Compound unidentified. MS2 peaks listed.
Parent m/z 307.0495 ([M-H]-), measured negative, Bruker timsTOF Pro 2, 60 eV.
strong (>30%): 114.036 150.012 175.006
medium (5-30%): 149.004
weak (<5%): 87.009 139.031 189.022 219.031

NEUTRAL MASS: 308.0564
PRECURSOR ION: C14H12ClN2O4-
FRAGMENTS: 175.006 C9H4ClN2-, 150.012 C8H5ClN-, 114.036 C8H4N-
FORMULA: C14H13ClN2O4
RDBE: 9
GROUPS: carboxylic acid, amide, benzene ring, indole, morpholine, aryl chloride
NAME: 4-(5-chloro-1H-indole-2-carbonyl)morpholine-2-carboxylic acid
SMILES: O=C(O)C1CN(C(=O)c2cc3cc(Cl)ccc3[nH]2)CCO1
